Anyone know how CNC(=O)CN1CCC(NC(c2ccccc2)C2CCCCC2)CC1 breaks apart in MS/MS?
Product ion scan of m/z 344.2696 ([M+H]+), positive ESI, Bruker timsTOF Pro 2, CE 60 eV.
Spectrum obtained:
m=81.070;h=22,m=91.055;h=1000,m=95.086;h=28,m=96.082;h=62,m=105.070;h=66,m=117.071;h=33
